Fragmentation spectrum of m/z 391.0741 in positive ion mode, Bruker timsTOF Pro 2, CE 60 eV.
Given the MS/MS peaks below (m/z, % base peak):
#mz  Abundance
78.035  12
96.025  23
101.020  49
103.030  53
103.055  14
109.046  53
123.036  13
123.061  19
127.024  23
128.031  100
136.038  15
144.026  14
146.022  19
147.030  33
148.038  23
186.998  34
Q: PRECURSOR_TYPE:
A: [M+H]+
Q: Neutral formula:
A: C16H14F4N2O3S
Q: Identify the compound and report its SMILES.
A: O=S(=O)(c1cccnc1C(F)(F)F)N1CCOCC1c1cccc(F)c1
